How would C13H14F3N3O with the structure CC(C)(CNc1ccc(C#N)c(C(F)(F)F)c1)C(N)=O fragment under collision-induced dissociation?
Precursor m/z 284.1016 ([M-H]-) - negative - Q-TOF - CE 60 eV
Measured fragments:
* (68.995; 0.02)
* (84.045; 0.09)
* (86.060; 0.03)
* (139.030; 0.04)
* (140.034; 0.02)
* (150.016; 0.05)
* (170.022; 0.30)
* (183.015; 0.09)
* (185.033; 1.00)
CCS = 162.1
